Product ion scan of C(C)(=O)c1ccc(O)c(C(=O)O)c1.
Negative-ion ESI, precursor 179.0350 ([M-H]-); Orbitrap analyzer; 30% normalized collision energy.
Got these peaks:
Short [<5%]: 92.026 [C6H4O-]	108.021 [C6H4O2-]
Medium [5-30%]: 93.034 [C6H5O-]	120.021 [C7H4O2-]	179.034 [C9H7O4-]
Tall [>30%]: 135.045 [C8H7O2-]
